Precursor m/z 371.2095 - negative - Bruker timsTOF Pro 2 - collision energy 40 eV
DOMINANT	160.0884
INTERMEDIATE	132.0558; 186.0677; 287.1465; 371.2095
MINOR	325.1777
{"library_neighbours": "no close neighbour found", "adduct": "[M-H]-", "candidate_formulas": "C20H28N4O3 (+1.7 ppm), C19H33ClN2O3 (-3.2 ppm), C17H30ClFN6 (-9.9 ppm); 49 CHNOPSFCl formulas within 10 ppm", "formula": "C20H28N4O3", "fragments": "325.1777 C19H23N3O2-, 186.0677 C10H8N3O-, 160.0884 C9H10N3-", "smiles": "O=C(CN1CCOCC1)Nc1c(C#N)c2c(n1CC1CCCO1)CCCC2"}
